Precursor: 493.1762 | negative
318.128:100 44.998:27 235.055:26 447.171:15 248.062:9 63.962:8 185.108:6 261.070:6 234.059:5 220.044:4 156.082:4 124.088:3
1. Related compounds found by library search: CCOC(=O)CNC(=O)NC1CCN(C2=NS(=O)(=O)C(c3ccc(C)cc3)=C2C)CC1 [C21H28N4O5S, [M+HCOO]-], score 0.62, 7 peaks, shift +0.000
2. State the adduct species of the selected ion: [M+HCOO]-
3. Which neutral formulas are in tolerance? C21H28N4O5S (-0.1 ppm), C16H35Cl2N4O4P (+1.6 ppm), C15H31Cl2FN6O4 (+2.7 ppm), C23H29ClF4O2 (-2.7 ppm), C14H31ClFN6O5P (+3.1 ppm); 102 CHNOPSFCl formulas within 5 ppm
4. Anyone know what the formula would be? C21H28N4O5S
5. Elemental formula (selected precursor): C22H29N4O7S-
6. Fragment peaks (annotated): 447.171 C21H27N4O5S-, 318.128 C16H20N3O2S-, 248.062 C12H12N2O2S-, 235.055 C11H11N2O2S-, 44.998 CHO2-
7. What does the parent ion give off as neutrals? CH2O2 (formic acid from the adduct) to 447.171
8. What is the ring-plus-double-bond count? 10
9. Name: METHYL N-({4-[4-METHYL-5-(4-METHYLPHENYL)-1,1-DIOXIDO-3-ISOTHIAZOLYL]-1,4-DIAZEPAN-1-YL}CARBONYL)ALANINATE
10. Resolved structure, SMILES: COC(=O)C(C)NC(=O)N1CCCN(C2=NS(=O)(=O)C(c3ccc(C)cc3)=C2C)CC1
11. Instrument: Orbitrap ID-X, MSn scans merged into one pseudo-MS2
12. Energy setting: NCE 15/20/40/60 merged
